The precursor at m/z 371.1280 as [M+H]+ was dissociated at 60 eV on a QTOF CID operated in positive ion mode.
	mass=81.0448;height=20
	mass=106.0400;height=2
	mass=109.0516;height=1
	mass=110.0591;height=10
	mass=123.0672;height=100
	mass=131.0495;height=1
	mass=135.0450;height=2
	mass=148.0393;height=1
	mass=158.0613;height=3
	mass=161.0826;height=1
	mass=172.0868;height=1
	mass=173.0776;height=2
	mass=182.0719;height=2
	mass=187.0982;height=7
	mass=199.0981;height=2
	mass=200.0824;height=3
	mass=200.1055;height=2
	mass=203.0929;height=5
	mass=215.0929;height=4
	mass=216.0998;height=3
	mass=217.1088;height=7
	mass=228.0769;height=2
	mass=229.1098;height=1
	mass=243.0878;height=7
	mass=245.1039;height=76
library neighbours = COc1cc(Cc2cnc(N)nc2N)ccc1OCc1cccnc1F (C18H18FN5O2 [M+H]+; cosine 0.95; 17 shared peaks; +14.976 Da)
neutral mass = 370.1197
candidate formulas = C21H19FO5 (-2.5 ppm), C19H19ClN4O2 (+2.9 ppm), C13H23F5O4S (-8.1 ppm); 116 CHNOPSFCl formulas within 10 ppm
formula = C19H19ClN4O2
groups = methoxy, benzene ring, pyrimidine, aryl chloride
smiles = COc1cc(Cc2cnc(N)nc2N)ccc1OCc1ccc(Cl)cc1
